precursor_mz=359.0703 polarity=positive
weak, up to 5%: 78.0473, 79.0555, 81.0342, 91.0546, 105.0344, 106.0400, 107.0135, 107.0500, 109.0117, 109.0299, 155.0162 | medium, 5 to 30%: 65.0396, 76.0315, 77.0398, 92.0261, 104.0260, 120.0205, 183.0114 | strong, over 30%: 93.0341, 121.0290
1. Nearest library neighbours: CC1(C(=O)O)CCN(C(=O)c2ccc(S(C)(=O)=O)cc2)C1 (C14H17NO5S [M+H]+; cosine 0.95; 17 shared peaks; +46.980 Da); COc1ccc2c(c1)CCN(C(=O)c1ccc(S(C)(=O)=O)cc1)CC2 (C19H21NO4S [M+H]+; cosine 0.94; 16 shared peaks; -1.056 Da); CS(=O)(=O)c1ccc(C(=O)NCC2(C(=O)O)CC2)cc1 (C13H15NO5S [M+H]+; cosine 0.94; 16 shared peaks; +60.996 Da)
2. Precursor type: [M+H]+
3. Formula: C17H14N2O5S
4. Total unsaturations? 12
5. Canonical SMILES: CS(=O)(=O)c1ccc(-c2nc(-c3ccc4c(c3)OCCO4)no2)cc1
6. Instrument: Bruker timsTOF Pro 2
7. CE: 60 eV
8. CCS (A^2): 189.1
